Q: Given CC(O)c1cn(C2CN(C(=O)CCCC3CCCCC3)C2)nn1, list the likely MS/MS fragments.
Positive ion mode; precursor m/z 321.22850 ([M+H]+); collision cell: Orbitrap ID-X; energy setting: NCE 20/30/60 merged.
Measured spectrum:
-----
	56.04935, 420
	67.05412, 191
	72.08056, 1000
	93.06976, 101
	94.06493, 282
	123.09144, 642
	135.11675, 184
	321.22916, 128
-----
